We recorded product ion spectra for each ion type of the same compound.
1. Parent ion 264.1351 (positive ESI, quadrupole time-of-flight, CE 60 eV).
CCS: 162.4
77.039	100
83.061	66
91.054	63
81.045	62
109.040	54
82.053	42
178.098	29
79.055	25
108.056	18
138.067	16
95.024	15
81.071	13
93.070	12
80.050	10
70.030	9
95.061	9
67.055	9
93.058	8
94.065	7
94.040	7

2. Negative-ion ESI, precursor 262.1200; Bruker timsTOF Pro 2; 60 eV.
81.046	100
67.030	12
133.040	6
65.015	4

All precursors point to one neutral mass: 263.1278 from 264.1351 as [M+H]+; 263.1273 from 262.1200 as [M-H]-.
Question: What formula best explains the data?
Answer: C13H17N3O3
Question: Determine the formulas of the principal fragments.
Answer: from the [M+H]+ precursor, 109.040 C5H5N2O+, 91.054 C7H7+, 83.061 C4H7N2+, 81.045 C4H5N2+, 77.039 C6H5+
Question: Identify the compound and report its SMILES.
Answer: C1(C2CN(C(=O)c3cncn3C)CC2C(=O)O)CC1
